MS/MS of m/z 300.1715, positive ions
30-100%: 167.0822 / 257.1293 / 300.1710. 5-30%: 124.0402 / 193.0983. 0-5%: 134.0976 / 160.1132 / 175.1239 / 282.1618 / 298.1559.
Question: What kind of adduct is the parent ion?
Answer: [M+H]+
Question: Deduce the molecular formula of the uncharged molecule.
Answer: C17H21N3O2
Question: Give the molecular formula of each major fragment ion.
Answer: 257.1293 C15H17N2O2+; 193.0983 C10H13N2O2+; 175.1239 C11H15N2+; 167.0822 C8H11N2O2+; 124.0402 C6H6NO2+
Question: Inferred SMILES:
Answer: Cc1cccc(N2CCN(C(=O)c3nc(C)oc3C)CC2)c1
Question: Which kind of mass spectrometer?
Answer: Bruker timsTOF Pro 2
Question: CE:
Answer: 20 eV
Question: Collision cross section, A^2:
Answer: 177.4
